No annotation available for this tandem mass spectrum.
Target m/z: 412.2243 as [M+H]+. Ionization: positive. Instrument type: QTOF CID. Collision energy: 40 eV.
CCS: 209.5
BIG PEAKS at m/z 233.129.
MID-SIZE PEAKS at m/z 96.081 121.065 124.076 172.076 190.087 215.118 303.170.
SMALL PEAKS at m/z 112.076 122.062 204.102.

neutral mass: 411.2158
fragments: 233.129 C13H17N2O2+; 124.076 C7H10NO+; 96.081 C6H10N+
formula: C23H29N3O4
smiles: COc1cccc(CN(C)C(=O)CN2CCC(C(=O)Nc3ccccc3O)CC2)c1
